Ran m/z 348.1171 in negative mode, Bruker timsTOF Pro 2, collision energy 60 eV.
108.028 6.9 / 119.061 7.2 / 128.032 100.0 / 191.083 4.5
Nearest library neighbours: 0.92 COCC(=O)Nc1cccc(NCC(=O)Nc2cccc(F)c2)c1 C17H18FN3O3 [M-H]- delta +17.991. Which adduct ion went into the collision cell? [M-H]-. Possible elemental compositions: C20H19N3OS (-1.5 ppm), C17H17F2N3O3 (+1.7 ppm), C11H19N5O8 (+2.9 ppm), C10H22F3N5OS2 (+7.4 ppm), C14H27Cl2F2NS (+9.9 ppm); 78 CHNOPSFCl formulas within 10 ppm. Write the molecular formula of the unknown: C17H17F2N3O3. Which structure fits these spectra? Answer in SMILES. COCC(=O)Nc1cccc(NCC(=O)Nc2ccc(F)c(F)c2)c1. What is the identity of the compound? N-(3,4-difluorophenyl)-2-{[3-(2-methoxyacetamido)phenyl]amino}acetamide.
